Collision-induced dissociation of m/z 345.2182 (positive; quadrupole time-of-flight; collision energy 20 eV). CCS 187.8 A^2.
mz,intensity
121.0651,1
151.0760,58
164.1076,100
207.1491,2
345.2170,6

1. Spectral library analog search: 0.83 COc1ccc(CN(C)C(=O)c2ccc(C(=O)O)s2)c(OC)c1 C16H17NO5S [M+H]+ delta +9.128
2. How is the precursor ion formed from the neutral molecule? [M+H]+
3. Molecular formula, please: C20H28N2O3
4. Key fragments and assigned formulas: 164.1076 C10H14NO+; 151.0760 C9H11O2+
5. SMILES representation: COc1ccc(CN(C)C(=O)c2cc(C)n(C(C)C)c2C)c(OC)c1
